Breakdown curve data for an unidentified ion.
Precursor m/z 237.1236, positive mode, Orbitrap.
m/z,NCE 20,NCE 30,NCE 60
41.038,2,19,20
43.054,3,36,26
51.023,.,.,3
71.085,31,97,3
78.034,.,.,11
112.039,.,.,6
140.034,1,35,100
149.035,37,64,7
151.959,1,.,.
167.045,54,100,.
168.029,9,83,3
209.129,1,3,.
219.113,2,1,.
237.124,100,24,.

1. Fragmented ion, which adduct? [M+H]+
2. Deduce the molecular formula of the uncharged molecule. C12H16N2O3
3. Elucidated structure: c1cc(C(=O)NCC(C)(C)C)ncc1C(=O)O
